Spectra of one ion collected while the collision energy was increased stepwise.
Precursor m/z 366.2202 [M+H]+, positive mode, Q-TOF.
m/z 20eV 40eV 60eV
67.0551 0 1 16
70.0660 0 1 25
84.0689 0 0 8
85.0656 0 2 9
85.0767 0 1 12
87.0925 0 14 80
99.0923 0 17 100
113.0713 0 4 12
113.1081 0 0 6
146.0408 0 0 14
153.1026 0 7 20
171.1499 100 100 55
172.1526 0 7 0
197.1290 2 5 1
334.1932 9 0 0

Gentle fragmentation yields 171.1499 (C9H19N2O+) as the main ion, while stronger fragmentation makes 99.0923 (C5H11N2+) the main ion.
Fragmentation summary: 171.1499 C9H19N2O+, 153.1026 C8H13N2O+, 146.0408 C9H5FN+, 113.0713 C5H9N2O+, 99.0923 C5H11N2+, 87.0925 C4H11N2+, 85.0767 C4H9N2+, 70.0660 C4H8N+. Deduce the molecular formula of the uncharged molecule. C19H28FN3O3. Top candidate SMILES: O=C(NCC(OC)c1ccc(F)cc1)N1CCN(C2CCOCC2)CC1.
